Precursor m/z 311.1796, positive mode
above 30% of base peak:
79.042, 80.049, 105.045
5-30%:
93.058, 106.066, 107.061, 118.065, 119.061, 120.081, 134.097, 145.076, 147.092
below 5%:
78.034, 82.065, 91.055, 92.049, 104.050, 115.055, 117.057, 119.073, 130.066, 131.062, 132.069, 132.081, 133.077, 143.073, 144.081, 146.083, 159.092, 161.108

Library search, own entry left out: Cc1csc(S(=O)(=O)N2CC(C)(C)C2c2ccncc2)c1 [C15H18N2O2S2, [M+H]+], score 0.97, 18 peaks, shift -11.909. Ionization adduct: [M+H]+. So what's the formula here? C16H26N2O2S. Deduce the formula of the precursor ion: C16H27N2O2S+. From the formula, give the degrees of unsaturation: 5. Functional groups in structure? sulfonamide, pyridine. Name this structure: 4-[1-(2-ethylbutanesulfonyl)-3,3-dimethylazetidin-2-yl]pyridine. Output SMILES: CCC(CC)CS(=O)(=O)N1CC(C)(C)C1c1ccncc1. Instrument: Bruker timsTOF Pro 2. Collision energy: 60 eV. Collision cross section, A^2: 181.0.
